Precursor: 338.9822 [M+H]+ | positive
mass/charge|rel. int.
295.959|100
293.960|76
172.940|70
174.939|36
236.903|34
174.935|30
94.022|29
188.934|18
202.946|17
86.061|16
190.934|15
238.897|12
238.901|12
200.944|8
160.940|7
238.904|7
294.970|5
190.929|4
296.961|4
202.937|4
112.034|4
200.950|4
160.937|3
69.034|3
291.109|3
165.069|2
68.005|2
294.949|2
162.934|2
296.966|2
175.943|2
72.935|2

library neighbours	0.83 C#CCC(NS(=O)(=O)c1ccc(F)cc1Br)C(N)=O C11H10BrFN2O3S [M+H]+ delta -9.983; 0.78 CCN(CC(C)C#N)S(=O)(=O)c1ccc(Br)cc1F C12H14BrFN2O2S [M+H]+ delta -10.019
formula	C10H12BrFN2O3S
precursor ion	C10H13BrFN2O3S+
fragments	293.960 C9H10BrFNO2S+, 236.903 C6H3BrFO2S+, 172.940 C6H3BrF+, 94.022 C6H3F+, 86.061 C4H8NO+
neutral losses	CH3NO (formamide (or NH3 + CO)) to 293.960
smiles	CC(C)(NS(=O)(=O)c1ccc(F)cc1Br)C(N)=O
name	2-(2-bromo-4-fluorobenzenesulfonamido)-2-methylpropanamide
instrument	Bruker timsTOF Pro 2
collision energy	stepped 20/40/60 eV
ccs	165.2
